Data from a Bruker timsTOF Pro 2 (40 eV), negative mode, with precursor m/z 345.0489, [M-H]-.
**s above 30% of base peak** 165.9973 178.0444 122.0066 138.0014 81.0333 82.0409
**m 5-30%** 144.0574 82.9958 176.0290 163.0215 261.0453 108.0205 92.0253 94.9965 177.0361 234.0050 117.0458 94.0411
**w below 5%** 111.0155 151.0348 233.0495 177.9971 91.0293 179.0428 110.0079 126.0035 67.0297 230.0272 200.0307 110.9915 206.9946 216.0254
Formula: C15H14N4O2S2
Smiles: O=C(CNC(=O)c1ccsc1)Nc1ccnn1Cc1ccsc1
